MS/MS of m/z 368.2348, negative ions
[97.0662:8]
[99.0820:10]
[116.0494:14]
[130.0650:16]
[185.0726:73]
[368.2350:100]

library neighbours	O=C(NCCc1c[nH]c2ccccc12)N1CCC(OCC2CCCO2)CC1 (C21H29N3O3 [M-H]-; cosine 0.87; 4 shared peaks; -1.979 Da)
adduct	[M-H]-
candidate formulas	C22H31N3O2 (+1.2 ppm), C17H34F3N3S (-1.3 ppm), C12H29F2N9O2 (+2.3 ppm), C21H36ClNO2 (-3.7 ppm); 32 CHNOPSFCl formulas within 10 ppm
formula	C22H31N3O2
rdbe	9
smiles	O=C(NCCc1c[nH]c2ccccc12)N1CCC(OCC2CCCC2)CC1
instrument	Bruker timsTOF Pro 2
collision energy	40 eV
ccs	193.4
